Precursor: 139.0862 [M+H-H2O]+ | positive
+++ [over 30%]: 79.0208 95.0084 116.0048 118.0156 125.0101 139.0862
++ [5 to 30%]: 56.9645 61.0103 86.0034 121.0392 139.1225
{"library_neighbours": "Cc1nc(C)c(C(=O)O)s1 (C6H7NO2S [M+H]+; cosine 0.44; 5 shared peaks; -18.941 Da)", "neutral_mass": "156.0899", "formula": "C7H12N2O2", "rdbe": "3", "instrument": "Orbitrap ID-X", "collision_energy": "NCE 20"}
